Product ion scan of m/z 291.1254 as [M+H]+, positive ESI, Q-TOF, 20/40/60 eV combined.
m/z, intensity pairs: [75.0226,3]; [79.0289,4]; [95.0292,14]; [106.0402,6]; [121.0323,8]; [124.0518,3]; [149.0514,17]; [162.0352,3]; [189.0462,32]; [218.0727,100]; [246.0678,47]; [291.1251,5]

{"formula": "C14H15FN4O2", "smiles": "N(CC(=O)NCC)c1nccc(Oc2ccc(F)cc2)n1"}
